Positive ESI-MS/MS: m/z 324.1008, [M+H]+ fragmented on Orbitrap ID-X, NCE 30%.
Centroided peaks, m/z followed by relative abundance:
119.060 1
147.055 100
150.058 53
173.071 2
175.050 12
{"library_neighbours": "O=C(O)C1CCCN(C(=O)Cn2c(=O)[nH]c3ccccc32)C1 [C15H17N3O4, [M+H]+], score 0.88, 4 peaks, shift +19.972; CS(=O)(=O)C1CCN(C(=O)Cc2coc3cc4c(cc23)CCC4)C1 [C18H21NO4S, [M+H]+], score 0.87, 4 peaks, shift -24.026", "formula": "C14H17N3O4S", "rdbe": "8", "groups": "amide, sulfone, benzene ring, pyrrolidine, imidazole", "smiles": "C1(S(C)(=O)=O)CCN(C(=O)Cn2c(=O)[nH]c3ccccc32)C1"}
